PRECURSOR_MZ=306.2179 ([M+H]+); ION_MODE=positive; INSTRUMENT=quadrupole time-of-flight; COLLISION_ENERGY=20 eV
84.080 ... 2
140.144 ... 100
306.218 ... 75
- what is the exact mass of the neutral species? 305.2103
- Possible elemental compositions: C17H27N3O2 (+1.0 ppm), C12H28ClN7 (+3.8 ppm), C13H23N9 (+9.8 ppm); 9 CHNOPSFCl formulas within 10 ppm
- Formula: C17H27N3O2
- Major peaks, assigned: 140.144 C9H18N+
- Connectivity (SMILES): CC(C)CN1CCC(Nc2cccc(NC(=O)CO)c2)CC1
